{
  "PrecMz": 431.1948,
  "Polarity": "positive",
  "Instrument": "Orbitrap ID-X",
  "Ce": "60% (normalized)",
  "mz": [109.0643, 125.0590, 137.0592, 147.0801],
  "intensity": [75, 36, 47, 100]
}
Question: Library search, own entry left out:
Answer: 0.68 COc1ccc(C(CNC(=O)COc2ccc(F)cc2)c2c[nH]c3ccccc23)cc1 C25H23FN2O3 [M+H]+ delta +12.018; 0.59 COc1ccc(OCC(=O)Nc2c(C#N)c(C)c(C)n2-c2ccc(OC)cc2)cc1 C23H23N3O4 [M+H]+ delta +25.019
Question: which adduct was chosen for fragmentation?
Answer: [M+H]+
Question: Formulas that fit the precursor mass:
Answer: C25H29F2O2P (+0.5 ppm), C14H26F4N8OS (-2.6 ppm), C26H26N2O4 (-4.0 ppm), C19H31F4O4P (-4.8 ppm); 72 CHNOPSFCl formulas within 5 ppm
Question: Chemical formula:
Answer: C26H26N2O4
Question: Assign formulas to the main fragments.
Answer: 137.0592 C8H9O2+; 125.0590 C7H9O2+; 109.0643 C7H9O+
Question: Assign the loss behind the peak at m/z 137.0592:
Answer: C18H18N2O2
Question: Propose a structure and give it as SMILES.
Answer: COc1ccc(OCC(=O)NCC(c2ccc(OC)cc2)c2c[nH]c3ccccc23)cc1
